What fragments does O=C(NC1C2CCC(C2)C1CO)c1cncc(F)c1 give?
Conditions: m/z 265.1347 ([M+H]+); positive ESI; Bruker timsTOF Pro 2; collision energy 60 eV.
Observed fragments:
strong (>30%): 98.0405 [C5H5FN+]
medium (5-30%): 71.0290 77.0385 [C6H5+] 78.0338 [C5H4N+] 79.0542 [C6H7+] 96.0248 [C5H3FN+] 126.0352 [C6H5FNO+] 141.0463 [C6H6FN2O+]
CCS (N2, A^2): 166.1
